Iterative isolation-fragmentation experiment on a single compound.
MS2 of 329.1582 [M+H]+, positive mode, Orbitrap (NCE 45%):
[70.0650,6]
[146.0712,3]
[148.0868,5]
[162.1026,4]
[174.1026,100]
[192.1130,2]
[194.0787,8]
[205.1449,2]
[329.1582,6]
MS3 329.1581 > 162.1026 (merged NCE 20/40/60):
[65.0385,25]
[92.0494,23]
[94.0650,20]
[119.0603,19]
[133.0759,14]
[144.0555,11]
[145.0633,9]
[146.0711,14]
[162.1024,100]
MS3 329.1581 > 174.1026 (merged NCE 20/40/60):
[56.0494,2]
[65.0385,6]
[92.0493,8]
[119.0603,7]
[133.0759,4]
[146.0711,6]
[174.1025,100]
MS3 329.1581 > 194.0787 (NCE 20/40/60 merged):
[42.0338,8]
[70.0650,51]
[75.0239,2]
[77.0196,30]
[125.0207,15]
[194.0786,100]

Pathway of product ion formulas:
C15H20F3N4O+ -(C6H8F3NO)-> C9H12N3+
C15H20F3N4O+ -(C5H8F3NO)-> C10H12N3+
C15H20F3N4O+ -(C7H9N3)-> C8H11F3NO+
Empirical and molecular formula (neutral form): C15H19F3N4O
Structural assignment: CN(C(=O)CCC(F)(F)F)C1CN(c2cc3c(nn2)CCC3)C1
